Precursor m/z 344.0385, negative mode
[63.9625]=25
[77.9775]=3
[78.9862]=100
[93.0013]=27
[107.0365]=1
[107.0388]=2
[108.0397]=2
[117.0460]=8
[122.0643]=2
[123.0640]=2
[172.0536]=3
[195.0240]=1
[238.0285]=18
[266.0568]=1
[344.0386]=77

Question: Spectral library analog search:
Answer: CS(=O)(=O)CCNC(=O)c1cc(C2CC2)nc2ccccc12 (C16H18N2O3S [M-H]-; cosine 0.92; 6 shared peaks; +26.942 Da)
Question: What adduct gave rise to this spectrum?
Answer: [M-H]-
Question: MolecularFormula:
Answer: C12H15N3O5S2
Question: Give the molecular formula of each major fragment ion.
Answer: 93.0013 C2H5O2S-, 78.9862 CH3O2S-, 63.9625 O2S-
Question: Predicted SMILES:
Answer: CS(=O)(=O)CCNC(=O)c1nc(S(C)(=O)=O)n2ccccc12
Question: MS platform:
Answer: Bruker timsTOF Pro 2
Question: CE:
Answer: stepped 20/40/60 eV
Question: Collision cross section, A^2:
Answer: 179.0
